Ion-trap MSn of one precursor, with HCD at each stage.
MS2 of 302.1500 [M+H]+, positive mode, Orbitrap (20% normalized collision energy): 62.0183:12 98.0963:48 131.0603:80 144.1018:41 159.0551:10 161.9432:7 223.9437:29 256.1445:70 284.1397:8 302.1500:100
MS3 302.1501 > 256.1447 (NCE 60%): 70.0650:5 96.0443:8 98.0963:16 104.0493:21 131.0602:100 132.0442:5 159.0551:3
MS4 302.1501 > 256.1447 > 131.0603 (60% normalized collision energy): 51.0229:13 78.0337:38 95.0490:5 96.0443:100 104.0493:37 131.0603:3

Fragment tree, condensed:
C16H20N3O3+ -(CH2O2)-> C15H18N3O+ -(C7H11NO)-> C8H7N2+
{"formula": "C16H19N3O3", "smiles": "CC1(C(=O)O)CCCN(C(=O)Cc2cnn3ccccc23)C1"}
